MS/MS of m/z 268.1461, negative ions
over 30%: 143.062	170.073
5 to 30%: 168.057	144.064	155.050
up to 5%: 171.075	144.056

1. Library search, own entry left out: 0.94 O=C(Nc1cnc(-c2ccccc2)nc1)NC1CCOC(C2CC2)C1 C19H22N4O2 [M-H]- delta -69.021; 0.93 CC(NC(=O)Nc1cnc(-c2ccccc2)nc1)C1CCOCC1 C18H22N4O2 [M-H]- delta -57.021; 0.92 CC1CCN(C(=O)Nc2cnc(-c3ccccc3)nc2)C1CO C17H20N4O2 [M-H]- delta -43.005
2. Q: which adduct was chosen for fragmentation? [M-H]-
3. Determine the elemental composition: C16H19N3O
4. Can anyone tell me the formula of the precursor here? C16H18N3O-
5. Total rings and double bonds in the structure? 9
6. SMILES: c1ccc2c(NC3CC4(CCOCC4)C3)ncnc2c1
7. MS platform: Bruker timsTOF Pro 2
8. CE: 40 eV
9. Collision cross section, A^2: 168.9
